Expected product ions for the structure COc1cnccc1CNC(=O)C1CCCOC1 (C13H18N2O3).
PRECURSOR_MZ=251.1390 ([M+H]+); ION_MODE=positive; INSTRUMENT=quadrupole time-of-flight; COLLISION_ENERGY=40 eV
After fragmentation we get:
Product m/z    Abundance      assignment
--------------------------------------------
67.055         63             C5H7+
80.050         115            C5H6N+
85.066         65             C5H9O+
92.050         174            C6H6N+
93.058         73             C6H7N+
94.065         27             C6H8N+
95.037         105            C5H5NO+
107.061        454            C6H7N2+
108.045        140            C6H6NO+
110.060        870            C6H8NO+
119.061        28             C7H7N2+
122.061        270            C7H8NO+
123.057        1000           C6H7N2O+
135.056        36             C7H7N2O+
137.071        113            C7H9N2O+
138.079        277            C7H10N2O+
139.087        299            C7H11N2O+
163.087        26             C9H11N2O+
165.066        62             C8H9N2O2+
251.140        129            C13H19N2O3+
